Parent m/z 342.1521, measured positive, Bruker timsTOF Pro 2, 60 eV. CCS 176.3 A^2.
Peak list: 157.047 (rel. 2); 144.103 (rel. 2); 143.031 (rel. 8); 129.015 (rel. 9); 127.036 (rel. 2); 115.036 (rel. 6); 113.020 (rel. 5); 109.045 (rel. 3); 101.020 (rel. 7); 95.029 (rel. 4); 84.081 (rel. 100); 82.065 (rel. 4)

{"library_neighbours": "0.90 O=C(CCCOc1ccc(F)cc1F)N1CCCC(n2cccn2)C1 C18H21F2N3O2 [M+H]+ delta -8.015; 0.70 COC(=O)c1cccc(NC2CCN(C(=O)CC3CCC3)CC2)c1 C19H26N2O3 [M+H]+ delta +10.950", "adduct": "[M+H]+", "neutral_mass": "341.1439", "formula": "C17H21F2NO4", "fragments": "143.031 C7H5F2O+; 129.015 C6H3F2O+; 115.036 C6H5F2+; 101.020 C5H3F2+; 84.081 C5H10N+", "rdbe": "7", "smiles": "COC(=O)C1(C)CCCN1C(=O)CCCOc1ccc(F)cc1F"}
